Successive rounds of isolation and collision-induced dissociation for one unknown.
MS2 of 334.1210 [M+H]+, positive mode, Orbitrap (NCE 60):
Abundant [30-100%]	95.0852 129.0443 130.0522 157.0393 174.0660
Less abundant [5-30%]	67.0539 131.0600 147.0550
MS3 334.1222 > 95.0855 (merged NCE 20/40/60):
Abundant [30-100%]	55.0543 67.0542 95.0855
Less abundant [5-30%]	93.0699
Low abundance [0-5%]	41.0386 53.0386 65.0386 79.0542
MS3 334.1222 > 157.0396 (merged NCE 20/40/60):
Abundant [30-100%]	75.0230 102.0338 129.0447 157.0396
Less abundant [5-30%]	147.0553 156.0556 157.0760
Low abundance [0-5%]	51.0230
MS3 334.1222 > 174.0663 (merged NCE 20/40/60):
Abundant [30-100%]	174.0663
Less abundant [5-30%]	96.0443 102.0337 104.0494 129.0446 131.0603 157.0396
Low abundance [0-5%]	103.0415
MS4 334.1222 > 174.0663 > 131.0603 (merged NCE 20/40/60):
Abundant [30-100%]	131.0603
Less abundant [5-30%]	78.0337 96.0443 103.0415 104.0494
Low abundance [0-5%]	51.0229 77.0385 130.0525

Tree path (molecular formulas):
C16H20N3O3S+ -(C9H9N3O3S)-> C7H11+
C16H20N3O3S+ -(C7H15NO2S)-> C9H5N2O+
C16H20N3O3S+ -(C7H12O2S)-> C9H8N3O+ -(CHNO)-> C8H7N2+
What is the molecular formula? C16H19N3O3S
Assigned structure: CC1(C)CC(NC(=O)c2ccnc3ccncc23)CCS1(=O)=O
